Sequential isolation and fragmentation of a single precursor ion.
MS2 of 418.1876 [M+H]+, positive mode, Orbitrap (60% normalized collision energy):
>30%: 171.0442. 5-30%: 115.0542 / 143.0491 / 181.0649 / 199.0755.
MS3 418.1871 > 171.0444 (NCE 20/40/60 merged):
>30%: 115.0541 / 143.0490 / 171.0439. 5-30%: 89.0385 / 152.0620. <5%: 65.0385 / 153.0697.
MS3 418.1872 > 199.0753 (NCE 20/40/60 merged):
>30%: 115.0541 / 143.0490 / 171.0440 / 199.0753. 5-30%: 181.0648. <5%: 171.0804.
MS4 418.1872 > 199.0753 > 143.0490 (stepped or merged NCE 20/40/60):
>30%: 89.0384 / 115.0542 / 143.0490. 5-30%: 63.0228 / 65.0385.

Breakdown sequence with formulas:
C23H24N5O3+ -(C12H17N5O)-> C11H7O2+
C23H24N5O3+ -(C10H13N5O)-> C13H11O2+ -(C3H4O)-> C10H7O+
1. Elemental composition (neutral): C23H23N5O3
2. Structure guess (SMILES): CCOc1ccc2ccccc2c1C(=O)Nc1cc(C)nn1-c1nc(=O)cc(CC)[nH]1
